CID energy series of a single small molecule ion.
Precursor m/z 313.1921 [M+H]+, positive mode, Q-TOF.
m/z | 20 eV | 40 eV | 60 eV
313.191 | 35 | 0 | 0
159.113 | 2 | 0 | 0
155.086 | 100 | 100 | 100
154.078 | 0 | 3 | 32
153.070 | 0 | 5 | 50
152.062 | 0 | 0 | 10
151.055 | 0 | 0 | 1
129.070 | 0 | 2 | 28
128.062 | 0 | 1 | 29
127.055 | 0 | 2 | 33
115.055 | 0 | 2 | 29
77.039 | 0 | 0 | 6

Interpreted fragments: 155.086 C12H11+; 154.078 C12H10+; 153.070 C12H9+; 129.070 C10H9+; 128.062 C10H8+; 127.055 C10H7+. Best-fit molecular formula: C19H24N2O2. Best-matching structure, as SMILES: Cc1ccc2ccccc2c1CN1CCCC(O)(CC(N)=O)C1.
